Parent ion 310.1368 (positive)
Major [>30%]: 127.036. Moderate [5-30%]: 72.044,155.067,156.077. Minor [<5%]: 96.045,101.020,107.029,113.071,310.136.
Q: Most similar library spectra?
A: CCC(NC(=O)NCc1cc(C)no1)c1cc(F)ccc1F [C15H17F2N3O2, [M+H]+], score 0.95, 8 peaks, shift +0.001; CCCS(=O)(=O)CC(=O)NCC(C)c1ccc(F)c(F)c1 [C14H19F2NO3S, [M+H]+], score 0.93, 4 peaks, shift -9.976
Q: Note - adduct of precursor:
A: [M+H]+
Q: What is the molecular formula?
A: C15H17F2N3O2
Q: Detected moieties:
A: urea; benzene ring; aryl fluoride
Q: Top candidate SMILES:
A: CCC(NC(=O)NCc1cc(C)no1)c1ccc(F)cc1F
Q: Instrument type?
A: Bruker timsTOF Pro 2
Q: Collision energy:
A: stepped 20/40/60 eV
Q: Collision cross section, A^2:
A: 168.6
